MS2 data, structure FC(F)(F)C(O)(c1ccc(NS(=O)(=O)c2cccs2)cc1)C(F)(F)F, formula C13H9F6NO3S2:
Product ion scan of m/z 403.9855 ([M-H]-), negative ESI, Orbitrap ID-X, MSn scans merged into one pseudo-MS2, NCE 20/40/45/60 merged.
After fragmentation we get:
Major [over 30%]: 237.9995; 333.9810; 403.9836 [C13H8F6NO3S2-]. Moderate [5 to 30%]: 82.9960 [C4H3S-]; 91.0426 [C6H5N-]; 96.9991; 187.0247; 236.9917; 270.0196; 283.9845. Minor [up to 5%]: 174.0381; 220.0232.
